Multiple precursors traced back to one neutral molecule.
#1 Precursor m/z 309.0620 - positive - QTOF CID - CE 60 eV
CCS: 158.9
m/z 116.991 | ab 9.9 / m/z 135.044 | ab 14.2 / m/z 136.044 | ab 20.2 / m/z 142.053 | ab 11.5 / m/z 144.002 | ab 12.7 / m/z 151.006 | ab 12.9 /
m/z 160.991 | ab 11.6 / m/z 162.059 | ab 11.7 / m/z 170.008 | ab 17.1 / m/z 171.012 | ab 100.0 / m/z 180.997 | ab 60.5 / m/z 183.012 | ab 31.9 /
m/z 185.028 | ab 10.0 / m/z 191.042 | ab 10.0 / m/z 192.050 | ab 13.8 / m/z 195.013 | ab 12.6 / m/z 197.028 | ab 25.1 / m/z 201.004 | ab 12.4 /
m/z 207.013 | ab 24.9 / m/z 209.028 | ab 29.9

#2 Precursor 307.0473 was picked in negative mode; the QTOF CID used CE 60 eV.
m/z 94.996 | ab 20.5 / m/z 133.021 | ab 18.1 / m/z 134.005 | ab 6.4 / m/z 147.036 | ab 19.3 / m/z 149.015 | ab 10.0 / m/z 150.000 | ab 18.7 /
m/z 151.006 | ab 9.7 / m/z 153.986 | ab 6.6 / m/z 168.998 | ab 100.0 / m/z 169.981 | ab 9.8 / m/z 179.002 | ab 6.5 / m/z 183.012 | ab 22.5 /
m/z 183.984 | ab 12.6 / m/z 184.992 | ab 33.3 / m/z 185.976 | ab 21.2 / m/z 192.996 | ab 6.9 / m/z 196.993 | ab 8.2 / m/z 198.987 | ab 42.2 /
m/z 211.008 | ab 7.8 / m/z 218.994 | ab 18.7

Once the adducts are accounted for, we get 308.0547 from 309.0620 as [M+H]+, 308.0546 from 307.0473 as [M-H]-.
Formula	C12H12ClF3N2O2
Fragments	from the [M+H]+ precursor, 197.028 C9H7ClFN2+, 183.012 C8H5ClFN2+, 171.012 C7H5ClFN2+, 170.008 C7HF3N2+, 151.006 C7H4ClN2+
Smiles	O=C(Nc1ccc(Cl)c(F)c1N1CCOCC1)C(F)F
